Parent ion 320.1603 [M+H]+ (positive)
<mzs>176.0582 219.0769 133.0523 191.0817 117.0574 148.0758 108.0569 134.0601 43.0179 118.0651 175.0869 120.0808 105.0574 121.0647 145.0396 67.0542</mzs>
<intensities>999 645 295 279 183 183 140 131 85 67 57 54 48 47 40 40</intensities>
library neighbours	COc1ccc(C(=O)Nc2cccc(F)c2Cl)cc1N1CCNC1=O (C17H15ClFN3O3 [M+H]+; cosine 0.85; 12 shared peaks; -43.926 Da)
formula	C16H21N3O4
rdbe	8
smiles	COc1ccc(C(=O)NC2(C)CCOC2)cc1N1CCNC1=O
instrument	Orbitrap ID-X
collision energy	NCE 60
